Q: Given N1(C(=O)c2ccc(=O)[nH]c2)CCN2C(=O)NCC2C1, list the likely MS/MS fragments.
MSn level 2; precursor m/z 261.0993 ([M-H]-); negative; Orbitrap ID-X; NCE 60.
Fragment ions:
41.998:100[CNO-] 83.025:27[C3H3N2O-] 93.022:57 94.029:44[C5H4NO-] 108.045:7[C6H6NO-] 109.017:11 119.025:6[C6H3N2O-] 121.016:11 122.024:8[C6H4NO2-] 133.040:5[C7H5N2O-] 149.035:10[C7H5N2O2-] 218.093:8[C11H12N3O2-]
